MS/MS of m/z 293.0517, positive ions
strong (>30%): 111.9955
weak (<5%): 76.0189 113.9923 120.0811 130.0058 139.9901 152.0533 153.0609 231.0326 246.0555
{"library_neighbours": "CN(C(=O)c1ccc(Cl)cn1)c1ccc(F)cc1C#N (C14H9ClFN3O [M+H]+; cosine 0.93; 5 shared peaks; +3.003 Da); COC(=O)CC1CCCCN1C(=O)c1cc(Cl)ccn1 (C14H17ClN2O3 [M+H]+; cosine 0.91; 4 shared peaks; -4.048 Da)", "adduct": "[M+H]+", "candidate_formulas": "C7H4F4N8O (0.0 ppm), C9H8ClF3N6 (-2.3 ppm), C14H13ClN2OS (+2.4 ppm), C15H11F2O2P (-7.0 ppm), C7H7F3N8S (-7.6 ppm); 65 CHNOPSFCl formulas within 10 ppm", "formula": "C14H13ClN2OS", "fragments": "231.0326 C12H8ClN2O+, 139.9901 C6H3ClNO+, 111.9955 C5H3ClN+, 76.0189 C5H2N+", "smiles": "CSc1cccc(N(C)C(=O)c2cc(Cl)ccn2)c1", "name": "4-chloro-N-methyl-N-[3-(methylsulfanyl)phenyl]pyridine-2-carboxamide", "instrument": "Bruker timsTOF Pro 2", "collision_energy": "40 eV", "ccs": "163.5"}
